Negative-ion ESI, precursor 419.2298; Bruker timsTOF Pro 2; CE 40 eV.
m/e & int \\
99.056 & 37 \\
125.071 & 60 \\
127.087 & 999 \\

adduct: [M+HCOO]-
neutral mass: 374.2318
formula: C20H30N4O3
rdbe: 8
smiles: CNC(=O)C1CCCN1C(=O)NCC(c1cccc(OC)c1)N1CCCC1
